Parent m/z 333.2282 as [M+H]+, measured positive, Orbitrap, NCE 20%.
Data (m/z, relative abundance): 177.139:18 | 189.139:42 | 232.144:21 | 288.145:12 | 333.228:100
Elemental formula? C18H28N4O2. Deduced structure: CC1CCN(c2ccc(CNC(=O)N3CCC(O)CC3)cn2)CC1.
